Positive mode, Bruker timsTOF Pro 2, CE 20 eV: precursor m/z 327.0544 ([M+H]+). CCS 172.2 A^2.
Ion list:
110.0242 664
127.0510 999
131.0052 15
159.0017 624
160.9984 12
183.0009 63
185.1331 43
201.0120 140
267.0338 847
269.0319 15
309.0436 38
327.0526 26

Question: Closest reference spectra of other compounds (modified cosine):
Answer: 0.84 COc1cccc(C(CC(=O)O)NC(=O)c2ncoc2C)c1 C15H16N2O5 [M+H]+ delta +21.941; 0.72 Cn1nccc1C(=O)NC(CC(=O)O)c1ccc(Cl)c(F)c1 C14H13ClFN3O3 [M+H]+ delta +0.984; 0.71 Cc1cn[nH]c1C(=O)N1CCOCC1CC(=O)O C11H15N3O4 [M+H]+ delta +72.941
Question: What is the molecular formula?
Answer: C14H12ClFN2O4
Question: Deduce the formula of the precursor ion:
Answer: C14H13ClFN2O4+
Question: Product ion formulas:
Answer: 309.0436 C14H11ClFN2O3+, 267.0338 C12H9ClFN2O2+, 201.0120 C9H7ClFO2+, 183.0009 C9H5ClFO+, 110.0242 C5H4NO2+
Question: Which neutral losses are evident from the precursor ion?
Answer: H2O (water) to 309.0436; C2H4O2 (acetic acid) to 267.0338
Question: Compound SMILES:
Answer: Cc1ocnc1C(=O)NC(CC(=O)O)c1ccc(Cl)c(F)c1
